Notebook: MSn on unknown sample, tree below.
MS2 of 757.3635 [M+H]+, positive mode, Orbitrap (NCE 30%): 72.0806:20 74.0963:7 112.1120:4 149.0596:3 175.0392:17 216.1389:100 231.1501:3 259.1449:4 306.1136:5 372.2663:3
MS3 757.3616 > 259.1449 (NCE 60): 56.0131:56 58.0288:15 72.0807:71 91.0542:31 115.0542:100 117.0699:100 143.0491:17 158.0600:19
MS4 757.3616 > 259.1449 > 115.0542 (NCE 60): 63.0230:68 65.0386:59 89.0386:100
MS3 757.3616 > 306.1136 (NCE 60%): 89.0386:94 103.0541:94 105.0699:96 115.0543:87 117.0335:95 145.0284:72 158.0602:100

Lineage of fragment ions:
C42H53N4O7S+ -(C27H34N2O5S)-> C15H19N2O2+ -(C6H12N2O2)-> C9H7+
Q: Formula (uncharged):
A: C42H52N4O7S
Q: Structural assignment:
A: COc1ccc2cc(S(=O)(=O)NC(CC(=O)NC(Cc3ccc(CN4C(C)CCCC4C)cc3)C(=O)N(C)C(C)C)c3ccc4c(c3)OCO4)ccc2c1
